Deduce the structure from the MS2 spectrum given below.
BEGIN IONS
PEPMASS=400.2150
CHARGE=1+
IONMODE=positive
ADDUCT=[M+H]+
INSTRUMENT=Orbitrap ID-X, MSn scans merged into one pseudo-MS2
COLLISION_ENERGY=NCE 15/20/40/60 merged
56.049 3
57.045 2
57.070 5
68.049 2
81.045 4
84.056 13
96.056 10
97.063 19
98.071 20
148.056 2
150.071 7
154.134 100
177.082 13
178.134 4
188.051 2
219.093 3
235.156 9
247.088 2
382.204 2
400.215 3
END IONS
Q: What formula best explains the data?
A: C21H26FN5O2
Q: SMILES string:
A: CC(=O)NC(Cc1c[nH]c2cc(F)ccc12)C(=O)Nc1cc(CC(C)(C)C)[nH]n1
